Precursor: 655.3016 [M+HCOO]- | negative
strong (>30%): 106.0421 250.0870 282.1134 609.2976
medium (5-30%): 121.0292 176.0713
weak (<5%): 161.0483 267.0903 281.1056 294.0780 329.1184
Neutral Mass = 610.3043
Formula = C37H42N2O6
Smiles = COc1cc2c(cc1OC)C(Cc1ccc(O)c(Oc3cc4c(cc3OC)CCN(C)C4Cc3ccc(O)cc3)c1)N(C)CC2
Name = Liensinine
Instrument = Orbitrap ID-X, MSn scans merged into one pseudo-MS2
Collision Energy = merged NCE 15/20/40/60
